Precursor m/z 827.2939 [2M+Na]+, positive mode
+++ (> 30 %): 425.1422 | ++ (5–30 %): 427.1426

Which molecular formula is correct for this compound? C20H23FN4O2S
double_bond_equivalents: 11
MS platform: Bruker timsTOF Pro 2
CE: 60 eV
Collision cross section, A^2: 284.1
